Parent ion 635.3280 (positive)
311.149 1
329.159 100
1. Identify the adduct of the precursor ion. [2M+Na]+
2. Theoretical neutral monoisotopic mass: 306.1692
3. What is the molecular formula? C15H22N4O3
4. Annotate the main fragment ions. 329.159 C15H22N4NaO3+
5. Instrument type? Bruker timsTOF Pro 2
6. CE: 60 eV
7. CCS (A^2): 264.5
